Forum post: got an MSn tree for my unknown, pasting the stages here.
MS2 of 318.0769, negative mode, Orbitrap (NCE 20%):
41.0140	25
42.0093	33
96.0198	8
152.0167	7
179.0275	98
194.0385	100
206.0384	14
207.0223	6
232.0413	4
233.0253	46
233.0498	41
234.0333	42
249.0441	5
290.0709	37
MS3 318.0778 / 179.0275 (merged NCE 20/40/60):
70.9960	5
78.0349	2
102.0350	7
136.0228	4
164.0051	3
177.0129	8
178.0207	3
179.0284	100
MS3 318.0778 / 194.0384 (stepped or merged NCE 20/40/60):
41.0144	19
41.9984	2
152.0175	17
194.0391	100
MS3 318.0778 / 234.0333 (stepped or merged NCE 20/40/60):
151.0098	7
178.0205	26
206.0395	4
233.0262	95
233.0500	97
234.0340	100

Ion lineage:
C12H12N7O2S-, minus C2H4N4 gives C10H8N3O2S-
{"adduct": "[M-H]-", "formula": "C12H13N7O2S", "smiles": "Cc1noc(CNC(=O)c2c(-n3cnnn3)sc(C)c2C)n1"}
